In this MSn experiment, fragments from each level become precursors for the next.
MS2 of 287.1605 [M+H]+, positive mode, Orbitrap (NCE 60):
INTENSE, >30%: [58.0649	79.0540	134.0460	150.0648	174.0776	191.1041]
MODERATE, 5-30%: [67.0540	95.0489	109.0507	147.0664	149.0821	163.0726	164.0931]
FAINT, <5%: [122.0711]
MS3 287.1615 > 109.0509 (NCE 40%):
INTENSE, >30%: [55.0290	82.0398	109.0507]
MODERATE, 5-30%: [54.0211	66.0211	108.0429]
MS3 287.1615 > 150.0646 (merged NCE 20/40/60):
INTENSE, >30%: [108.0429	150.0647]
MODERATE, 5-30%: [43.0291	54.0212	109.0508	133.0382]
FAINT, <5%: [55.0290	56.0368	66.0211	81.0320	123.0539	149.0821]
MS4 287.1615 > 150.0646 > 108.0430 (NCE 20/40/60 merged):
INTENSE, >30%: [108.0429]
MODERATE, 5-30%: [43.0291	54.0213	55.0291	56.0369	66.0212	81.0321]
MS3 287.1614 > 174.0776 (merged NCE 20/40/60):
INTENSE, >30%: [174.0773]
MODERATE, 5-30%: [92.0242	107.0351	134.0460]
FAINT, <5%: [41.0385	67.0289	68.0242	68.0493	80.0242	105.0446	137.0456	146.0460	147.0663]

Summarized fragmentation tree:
C14H19N6O+ -(C9H13O)-> C5H6N6+ -(CH2N2)-> C4H4N4+
C14H19N6O+ -(C6H11NO)-> C8H8N5+
Formula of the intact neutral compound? C14H18N6O. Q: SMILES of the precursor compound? Nc1nc(NC2CC2)c2ncn(C3C=CC(CO)C3)c2n1. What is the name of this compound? abacavir.
